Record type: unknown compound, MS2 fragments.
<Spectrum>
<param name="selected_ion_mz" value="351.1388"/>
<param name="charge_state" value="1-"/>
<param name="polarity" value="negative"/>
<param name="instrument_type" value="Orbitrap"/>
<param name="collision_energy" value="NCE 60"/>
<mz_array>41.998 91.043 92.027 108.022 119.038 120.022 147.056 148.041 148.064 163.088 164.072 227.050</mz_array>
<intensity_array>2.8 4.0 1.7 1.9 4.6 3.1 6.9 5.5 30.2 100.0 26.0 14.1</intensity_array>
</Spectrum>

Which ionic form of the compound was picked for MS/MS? [M-H]-
What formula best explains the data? C17H24N2O4S
Structure, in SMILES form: CN(C)C(=O)c1ccc(S(=O)(=O)NC(=O)C2C(C)(C)C2(C)C)cc1
